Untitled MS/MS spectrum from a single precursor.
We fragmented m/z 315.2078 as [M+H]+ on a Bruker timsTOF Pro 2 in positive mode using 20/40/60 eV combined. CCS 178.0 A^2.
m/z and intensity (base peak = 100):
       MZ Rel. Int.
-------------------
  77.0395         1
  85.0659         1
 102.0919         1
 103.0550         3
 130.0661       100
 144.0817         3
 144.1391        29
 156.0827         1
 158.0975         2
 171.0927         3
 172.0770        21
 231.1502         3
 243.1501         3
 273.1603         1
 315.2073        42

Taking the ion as [M+H]+, the neutral mass is 315.2078 - 1.0073 = 314.2005 Da.
Mass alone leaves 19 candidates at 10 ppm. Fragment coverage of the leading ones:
C10H28FN6O2P +3.1 ppm, 94%
C19H26N2O2 +3.5 ppm, 100%
C9H24F2N8O2 +4.8 ppm, 38%
Fragment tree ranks C19H26N2O2 first (+3.5 ppm, RDBE 8).
The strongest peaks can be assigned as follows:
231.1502 C14H19N2O+, loss of C5H8O
172.0770 C11H10NO+, loss of C8H17NO
144.1391 C8H18NO+, loss of C11H9NO
144.0817 C10H10N+, loss of C9H17NO2
130.0661 C9H8N+, loss of C10H19NO2
Name: 3-(1H-indol-5-yl)-N-(oxan-4-yl)-N-(propan-2-yl)propanamide; Formula: C19H26N2O2; SMILES: CC(C)N(C(=O)CCc1ccc2[nH]ccc2c1)C1CCOCC1
